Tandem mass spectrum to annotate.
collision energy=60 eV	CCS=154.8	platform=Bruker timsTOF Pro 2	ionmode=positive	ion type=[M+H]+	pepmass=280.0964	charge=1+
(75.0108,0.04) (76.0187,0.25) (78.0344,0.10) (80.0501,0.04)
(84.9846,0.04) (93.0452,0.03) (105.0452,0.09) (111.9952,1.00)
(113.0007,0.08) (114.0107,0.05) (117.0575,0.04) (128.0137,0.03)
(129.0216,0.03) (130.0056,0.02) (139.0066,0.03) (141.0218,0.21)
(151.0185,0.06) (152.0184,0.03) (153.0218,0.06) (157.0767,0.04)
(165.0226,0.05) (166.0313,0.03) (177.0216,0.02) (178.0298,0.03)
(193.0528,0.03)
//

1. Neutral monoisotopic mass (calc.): 279.0887
2. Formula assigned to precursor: C12H15ClN5O+
3. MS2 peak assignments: 165.0226 C8H6ClN2+; 153.0218 C7H6ClN2+; 141.0218 C6H6ClN2+; 114.0107 C5H5ClN+; 111.9952 C5H3ClN+; 105.0452 C6H5N2+; 78.0344 C5H4N+; 76.0187 C5H2N+
4. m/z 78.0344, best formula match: C5H4N+
5. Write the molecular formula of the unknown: C12H14ClN5O
6. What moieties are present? alcohol; aniline nitrogen; pyridine; pyrrolidine; aryl chloride
7. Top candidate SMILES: c1ccnc(N2CCC(O)(Cn3ccnn3)C2)c1Cl
